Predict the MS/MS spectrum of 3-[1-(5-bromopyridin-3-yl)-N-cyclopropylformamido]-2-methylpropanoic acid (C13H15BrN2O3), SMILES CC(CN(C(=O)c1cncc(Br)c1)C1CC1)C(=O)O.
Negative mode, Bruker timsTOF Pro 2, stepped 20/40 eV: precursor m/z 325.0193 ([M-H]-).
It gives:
78.9187	242
155.9463	394
238.9832	999
